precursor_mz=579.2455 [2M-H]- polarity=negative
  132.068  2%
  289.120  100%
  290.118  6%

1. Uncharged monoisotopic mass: 290.1267
2. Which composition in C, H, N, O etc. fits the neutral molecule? C15H18N2O4
3. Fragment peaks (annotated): 289.120 C15H17N2O4-
4. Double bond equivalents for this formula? 8
5. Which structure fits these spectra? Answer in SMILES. COCCC(NC(=O)Cc1c[nH]c2ccccc12)C(=O)O
6. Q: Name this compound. 2-[2-(1H-indol-3-yl)acetamido]-4-methoxybutanoic acid
7. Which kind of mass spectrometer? Bruker timsTOF Pro 2
8. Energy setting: 20 eV
9. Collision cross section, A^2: 230.7
